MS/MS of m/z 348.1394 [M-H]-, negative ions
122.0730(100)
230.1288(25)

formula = C17H23N3O3S
rdbe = 8
smiles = O=C(CC1C=CCC1)Nc1cc(C2CC2)nn1C1CCS(=O)(=O)C1
instrument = Bruker timsTOF Pro 2
collision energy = 40 eV
ccs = 197.7
